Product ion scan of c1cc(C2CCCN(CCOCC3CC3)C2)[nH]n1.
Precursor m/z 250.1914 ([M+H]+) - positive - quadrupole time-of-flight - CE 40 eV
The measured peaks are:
81.045 0.76 C4H5N2+
96.081 0.84 C6H10N+
121.076 0.39 C7H9N2+
135.092 1.00 C8H11N2+
164.119 0.36 C9H14N3+
178.135 0.69 C10H16N3+
194.129 0.36 C10H16N3O+
196.145 0.32 C10H18N3O+
Ion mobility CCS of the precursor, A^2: 159.9
